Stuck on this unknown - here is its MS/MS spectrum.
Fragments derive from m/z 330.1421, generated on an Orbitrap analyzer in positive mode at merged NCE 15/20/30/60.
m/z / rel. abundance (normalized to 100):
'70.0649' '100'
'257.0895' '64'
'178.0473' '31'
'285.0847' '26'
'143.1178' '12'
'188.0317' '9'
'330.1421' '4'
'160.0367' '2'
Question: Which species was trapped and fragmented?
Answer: [M+H]+
Question: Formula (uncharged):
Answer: C15H18F3N3O2
Question: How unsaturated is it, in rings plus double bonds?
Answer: 7
Question: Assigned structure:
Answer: CN(C)C(=O)C1CCCN1C(=O)Cc1cccc(C(F)(F)F)n1
